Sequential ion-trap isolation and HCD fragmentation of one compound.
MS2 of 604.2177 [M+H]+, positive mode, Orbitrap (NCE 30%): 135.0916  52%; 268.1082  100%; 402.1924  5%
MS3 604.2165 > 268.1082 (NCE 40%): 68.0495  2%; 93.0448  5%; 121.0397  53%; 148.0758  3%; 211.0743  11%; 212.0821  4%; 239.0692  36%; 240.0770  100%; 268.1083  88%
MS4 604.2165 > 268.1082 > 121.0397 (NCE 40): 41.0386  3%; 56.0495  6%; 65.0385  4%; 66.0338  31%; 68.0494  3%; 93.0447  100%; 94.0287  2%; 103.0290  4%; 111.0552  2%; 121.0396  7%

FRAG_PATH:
C32H29F3N5O4+ -(C17H15F3N2O2)-> C15H14N3O2+
From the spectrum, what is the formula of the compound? C32H28F3N5O4. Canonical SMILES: CCOc1ccc(-n2c(C(C)N(Cc3cccnc3)C(=O)Cc3ccc(OC(F)(F)F)cc3)nc3ncccc3c2=O)cc1.
